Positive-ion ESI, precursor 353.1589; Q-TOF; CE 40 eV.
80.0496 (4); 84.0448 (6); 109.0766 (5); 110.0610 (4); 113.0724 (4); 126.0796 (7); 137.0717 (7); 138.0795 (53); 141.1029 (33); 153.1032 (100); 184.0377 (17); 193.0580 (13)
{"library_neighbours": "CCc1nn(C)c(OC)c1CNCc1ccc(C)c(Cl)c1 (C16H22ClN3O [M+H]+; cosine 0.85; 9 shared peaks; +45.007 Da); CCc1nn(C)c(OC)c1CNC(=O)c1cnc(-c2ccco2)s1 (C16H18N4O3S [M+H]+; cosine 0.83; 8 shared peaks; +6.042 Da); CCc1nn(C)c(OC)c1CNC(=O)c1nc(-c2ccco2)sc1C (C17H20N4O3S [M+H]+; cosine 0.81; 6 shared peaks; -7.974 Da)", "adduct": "[M+H]+", "neutral_mass": "352.1511", "candidate_formulas": "C17H19F3N4O (+1.5 ppm), C14H20F4N4O2 (-1.7 ppm), C16H30Cl2N2S (+2.7 ppm), C16H23F3O5 (+5.3 ppm), C15H21FN6OS (+9.8 ppm); 61 CHNOPSFCl formulas within 10 ppm", "formula": "C17H19F3N4O", "groups": "methoxy, secondary amine, nitrile, benzene ring, pyrazole, trifluoromethyl", "smiles": "CCc1nn(C)c(OC)c1CNCc1ccc(C#N)cc1C(F)(F)F"}
